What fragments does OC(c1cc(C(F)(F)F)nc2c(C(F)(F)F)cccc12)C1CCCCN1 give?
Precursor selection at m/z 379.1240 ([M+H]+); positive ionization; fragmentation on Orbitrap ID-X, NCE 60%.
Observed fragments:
55.054[47], 56.049[19], 68.049[48], 70.065[23],
80.049[12], 82.065[100], 83.073[86], 84.081[85],
271.105[34], 273.064[7], 278.041[26], 281.090[7],
289.115[8], 291.111[16], 293.071[14], 301.096[12],
321.102[25], 331.088[14], 333.083[19], 361.114[24]
